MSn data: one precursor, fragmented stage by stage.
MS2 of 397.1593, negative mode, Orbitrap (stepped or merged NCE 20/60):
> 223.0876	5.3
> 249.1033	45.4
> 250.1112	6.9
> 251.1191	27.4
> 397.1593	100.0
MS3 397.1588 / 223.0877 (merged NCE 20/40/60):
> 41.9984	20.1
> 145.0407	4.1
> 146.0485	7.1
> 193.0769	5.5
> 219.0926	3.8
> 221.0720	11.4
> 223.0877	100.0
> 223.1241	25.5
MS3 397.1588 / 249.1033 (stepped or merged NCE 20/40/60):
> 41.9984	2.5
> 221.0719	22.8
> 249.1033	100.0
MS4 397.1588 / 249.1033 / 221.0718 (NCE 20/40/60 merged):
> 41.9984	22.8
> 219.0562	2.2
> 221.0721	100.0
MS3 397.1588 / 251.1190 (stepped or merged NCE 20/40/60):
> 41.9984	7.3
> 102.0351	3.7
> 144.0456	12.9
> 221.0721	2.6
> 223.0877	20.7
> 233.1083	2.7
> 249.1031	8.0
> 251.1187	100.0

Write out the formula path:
C22H25N2O3S-, minus C8H14O2S gives C14H11N2O-
C22H25N2O3S-, minus C6H12O2S gives C16H13N2O-, minus C2H4 gives C14H9N2O-
C22H25N2O3S-, minus C6H10O2S gives C16H15N2O-
- What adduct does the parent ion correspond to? [M-H]-
- Which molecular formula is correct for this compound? C22H26N2O3S
- Suggested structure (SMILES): C1CCc2ccc(NS(=O)(=O)C3CCCCC3)cc2N1C(=O)c1ccccc1
